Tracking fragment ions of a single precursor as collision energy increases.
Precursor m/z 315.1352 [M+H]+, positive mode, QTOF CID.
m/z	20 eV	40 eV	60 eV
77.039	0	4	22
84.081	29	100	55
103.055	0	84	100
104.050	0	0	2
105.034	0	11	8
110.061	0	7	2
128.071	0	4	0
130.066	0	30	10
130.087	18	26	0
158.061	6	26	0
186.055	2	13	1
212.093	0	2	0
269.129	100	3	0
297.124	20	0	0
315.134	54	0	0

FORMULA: C17H18N2O4
NAME: (2R)-1-[2-(2-phenyl-1,3-oxazol-4-yl)acetyl]piperidine-2-carboxylic acid
SMILES: o1cc(CC(=O)N2CCCCC2C(=O)O)nc1-c1ccccc1
